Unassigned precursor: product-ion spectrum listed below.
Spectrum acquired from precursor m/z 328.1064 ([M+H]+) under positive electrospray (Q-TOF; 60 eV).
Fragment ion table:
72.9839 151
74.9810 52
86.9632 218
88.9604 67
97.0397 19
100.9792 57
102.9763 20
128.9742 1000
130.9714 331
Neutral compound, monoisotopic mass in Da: 327.0986. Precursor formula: C14H19ClN3O4+. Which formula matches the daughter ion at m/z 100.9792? C4H2ClO+. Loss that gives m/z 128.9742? C9H17N3O2. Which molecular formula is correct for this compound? C14H18ClN3O4. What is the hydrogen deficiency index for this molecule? 7. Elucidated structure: c1cc(C(=O)N2CCC3C(C2)NC(=O)N3CCOC)c(Cl)o1. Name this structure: (3aR,7aS)-5-(2-chlorofuran-3-carbonyl)-1-(2-methoxyethyl)-octahydro-1H-imidazo[4,5-c]pyridin-2-one.
